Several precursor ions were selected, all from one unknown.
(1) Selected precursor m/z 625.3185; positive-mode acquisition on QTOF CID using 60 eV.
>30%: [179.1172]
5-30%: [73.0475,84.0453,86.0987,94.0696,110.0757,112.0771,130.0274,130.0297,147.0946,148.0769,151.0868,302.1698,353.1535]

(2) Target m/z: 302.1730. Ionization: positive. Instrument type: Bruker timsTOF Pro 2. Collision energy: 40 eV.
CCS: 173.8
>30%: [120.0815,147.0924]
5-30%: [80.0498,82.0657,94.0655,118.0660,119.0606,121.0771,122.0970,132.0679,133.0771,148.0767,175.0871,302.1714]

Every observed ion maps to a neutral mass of 301.1646 from 625.3185 as [2M+Na]+, 301.1657 from 302.1730 as [M+H]+.
Give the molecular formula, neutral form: C14H19N7O
Fragment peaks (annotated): from the [2M+Na]+ precursor, 179.1172 C10H15N2O+, 151.0868 C8H11N2O+, 148.0769 C9H10NO+, 130.0274 C6H5NNaO+, 84.0453 C4H6NO+
Can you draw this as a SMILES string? O=C(NCC1CC1)C1CCCN(c2ccc3nnnn3n2)C1
